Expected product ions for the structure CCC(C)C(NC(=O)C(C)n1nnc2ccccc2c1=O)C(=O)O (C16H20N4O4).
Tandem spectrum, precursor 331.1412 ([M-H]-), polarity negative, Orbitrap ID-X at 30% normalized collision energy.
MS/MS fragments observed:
Mz 174.055 Int 100; Mz 146.060 Int 75; Mz 41.998 Int 64; Mz 120.045 Int 44; Mz 131.037 Int 41; Mz 259.143 Int 33; Mz 146.035 Int 27; Mz 144.044 Int 25; Mz 130.086 Int 25; Mz 156.065 Int 23; Mz 181.097 Int 16; Mz 130.065 Int 16; Mz 113.060 Int 12; Mz 153.102 Int 11; Mz 191.081 Int 10; Mz 148.076 Int 8
